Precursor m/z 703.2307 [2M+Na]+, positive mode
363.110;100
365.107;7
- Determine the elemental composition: C14H20N4O4S
- Calculated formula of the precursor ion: C28H40N8NaO8S2+
- Which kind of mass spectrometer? Bruker timsTOF Pro 2
- CE: 60 eV
- CCS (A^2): 251.0
